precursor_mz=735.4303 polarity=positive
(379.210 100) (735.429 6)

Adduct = [2M+Na]+
Neutral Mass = 356.2212
Formula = C20H28N4O2
Fragments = 379.210 C20H28N4NaO2+
Instrument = Bruker timsTOF Pro 2
Collision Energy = 20 eV
Ccs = 275.7
